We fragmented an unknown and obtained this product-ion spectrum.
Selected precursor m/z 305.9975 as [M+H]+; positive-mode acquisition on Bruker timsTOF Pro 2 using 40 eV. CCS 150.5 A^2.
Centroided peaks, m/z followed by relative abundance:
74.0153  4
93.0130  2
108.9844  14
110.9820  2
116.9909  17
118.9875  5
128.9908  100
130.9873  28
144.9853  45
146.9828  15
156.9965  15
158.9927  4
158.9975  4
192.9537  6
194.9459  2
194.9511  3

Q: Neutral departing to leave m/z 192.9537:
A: C3H6F3N
Q: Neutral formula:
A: C9H8ClF4NO2S
Q: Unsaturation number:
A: 4
Q: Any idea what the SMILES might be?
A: O=S(=O)(NCCC(F)(F)F)c1c(F)cccc1Cl
Q: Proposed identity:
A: 2-chloro-6-fluoro-N-(3,3,3-trifluoropropyl)benzene-1-sulfonamide
